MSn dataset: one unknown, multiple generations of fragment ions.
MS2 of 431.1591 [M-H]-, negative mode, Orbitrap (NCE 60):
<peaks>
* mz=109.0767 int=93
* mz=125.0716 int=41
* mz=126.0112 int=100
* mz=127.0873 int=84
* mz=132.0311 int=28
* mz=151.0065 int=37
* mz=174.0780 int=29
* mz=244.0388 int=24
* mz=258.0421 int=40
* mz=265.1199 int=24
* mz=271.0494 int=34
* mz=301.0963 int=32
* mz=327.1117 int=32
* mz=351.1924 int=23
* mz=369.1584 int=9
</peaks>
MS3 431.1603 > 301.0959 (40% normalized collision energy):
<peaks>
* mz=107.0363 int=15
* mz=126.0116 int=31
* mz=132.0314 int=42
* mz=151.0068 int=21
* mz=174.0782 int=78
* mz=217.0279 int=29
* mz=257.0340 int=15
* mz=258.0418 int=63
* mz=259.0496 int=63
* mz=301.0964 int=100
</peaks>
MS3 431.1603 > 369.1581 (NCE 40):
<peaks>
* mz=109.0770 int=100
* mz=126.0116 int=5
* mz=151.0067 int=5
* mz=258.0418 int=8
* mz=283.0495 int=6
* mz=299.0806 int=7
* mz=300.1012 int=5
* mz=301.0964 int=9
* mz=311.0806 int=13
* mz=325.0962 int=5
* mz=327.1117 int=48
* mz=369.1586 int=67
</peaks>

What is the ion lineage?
C20H24ClN6O3- -(C6H10O3)-> C14H14ClN6-
C20H24ClN6O3- -(CH2O3)-> C19H22ClN6-
Q: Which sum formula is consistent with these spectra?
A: C20H25ClN6O3
Q: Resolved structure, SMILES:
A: CC(C)C(CO)Nc1nc(Nc2ccc(C(=O)O)c(Cl)c2)c2ncn(C(C)C)c2n1
Q: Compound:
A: Purvalanol B
